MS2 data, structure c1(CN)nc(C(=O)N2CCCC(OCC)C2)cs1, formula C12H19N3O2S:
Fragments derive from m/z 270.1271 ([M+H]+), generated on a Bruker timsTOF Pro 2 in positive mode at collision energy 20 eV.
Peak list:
strong (>30%): 270.127 224.086 209.075 207.059 141.012
medium (5-30%): 195.058 170.038 126.001
Collision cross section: 158.1
